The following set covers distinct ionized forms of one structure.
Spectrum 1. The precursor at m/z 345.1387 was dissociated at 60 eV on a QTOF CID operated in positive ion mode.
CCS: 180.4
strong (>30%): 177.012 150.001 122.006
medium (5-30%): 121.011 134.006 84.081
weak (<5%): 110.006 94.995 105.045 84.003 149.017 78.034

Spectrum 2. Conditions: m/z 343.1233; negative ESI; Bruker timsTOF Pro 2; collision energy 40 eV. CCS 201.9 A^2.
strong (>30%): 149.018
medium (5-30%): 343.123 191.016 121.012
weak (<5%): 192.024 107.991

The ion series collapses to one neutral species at 344.1314 from 345.1387 as [M+H]+; 344.1306 from 343.1233 as [M-H]-.
What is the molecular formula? C17H20N4O2S
Assign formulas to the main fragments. from the [M+H]+ precursor, 177.012 C8H5N2OS+; 134.006 C7H4NS+; 84.081 C5H10N+
Connectivity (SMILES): O=C(NC1CCN(C(=O)C2CC2)CC1)c1c[nH]nc1-c1ccsc1
